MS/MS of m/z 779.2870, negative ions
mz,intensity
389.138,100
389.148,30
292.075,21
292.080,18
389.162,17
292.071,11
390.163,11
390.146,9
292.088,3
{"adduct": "[2M-H]-", "formula": "C17H22N6O3S", "precursor_ion": "C34H43N12O6S2-", "instrument": "Bruker timsTOF Pro 2", "collision_energy": "60 eV", "ccs": "263.1"}
